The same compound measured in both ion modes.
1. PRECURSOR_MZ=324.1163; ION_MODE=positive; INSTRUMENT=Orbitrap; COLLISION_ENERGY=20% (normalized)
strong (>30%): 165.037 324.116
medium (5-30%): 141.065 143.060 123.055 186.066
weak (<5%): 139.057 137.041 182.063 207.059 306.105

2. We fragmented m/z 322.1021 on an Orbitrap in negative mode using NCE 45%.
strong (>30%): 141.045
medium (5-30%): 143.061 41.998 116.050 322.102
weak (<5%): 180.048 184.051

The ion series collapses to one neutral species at 323.1090 from 324.1163 as [M+H]+; 323.1094 from 322.1021 as [M-H]-.
Neutral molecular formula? C18H17N3OS
Formula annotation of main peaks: from the [M+H]+ precursor, 186.066 C10H8N3O+; 165.037 C9H9OS+; 143.060 C9H7N2+; 139.057 C8H11S+
Compound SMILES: O=C(NN=Cc1c[nH]c2ccccc12)c1csc2c1CCCC2
